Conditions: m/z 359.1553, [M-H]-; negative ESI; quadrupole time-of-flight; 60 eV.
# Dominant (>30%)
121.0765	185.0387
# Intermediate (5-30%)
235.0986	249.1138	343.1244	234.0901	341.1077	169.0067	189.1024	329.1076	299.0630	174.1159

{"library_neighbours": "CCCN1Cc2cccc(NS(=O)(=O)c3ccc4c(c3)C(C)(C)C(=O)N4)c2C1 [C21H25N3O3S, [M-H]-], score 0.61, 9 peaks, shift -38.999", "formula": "C18H24N4O2S", "precursor_ion": "C18H23N4O2S-", "groups": "tertiary amine; aniline nitrogen; sulfonamide; benzene ring; pyridine", "smiles": "CCCN1Cc2cccc(NS(=O)(=O)c3ccc(N(C)C)nc3)c2C1", "name": "6-(dimethylamino)-N-(2-propyl-2,3-dihydro-1H-isoindol-4-yl)pyridine-3-sulfonamide"}
